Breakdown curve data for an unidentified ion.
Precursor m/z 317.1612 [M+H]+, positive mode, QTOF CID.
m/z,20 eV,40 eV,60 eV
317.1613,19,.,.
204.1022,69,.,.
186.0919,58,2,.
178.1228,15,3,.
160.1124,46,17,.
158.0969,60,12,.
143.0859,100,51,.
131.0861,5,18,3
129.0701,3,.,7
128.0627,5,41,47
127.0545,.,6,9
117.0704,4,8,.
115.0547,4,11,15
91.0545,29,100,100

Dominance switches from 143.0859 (C11H11+) to 91.0545 (C7H7+) across the collision energy range.
Which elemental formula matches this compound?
C16H20N4O3
Exam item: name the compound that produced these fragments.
3-(hydroxymethyl)-N-[(4-methyl-1,2,5-oxadiazol-3-yl)methyl]-3-phenylpyrrolidine-1-carboxamide
Structure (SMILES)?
Cc1nonc1CNC(=O)N1CCC(CO)(c2ccccc2)C1
